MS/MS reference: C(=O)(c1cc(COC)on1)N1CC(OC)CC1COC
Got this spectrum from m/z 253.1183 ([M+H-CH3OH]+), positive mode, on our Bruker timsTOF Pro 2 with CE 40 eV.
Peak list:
80.049|94
82.064|44
97.065|31
108.044|130
110.047|27
140.035|999
Ion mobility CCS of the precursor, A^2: 154.1
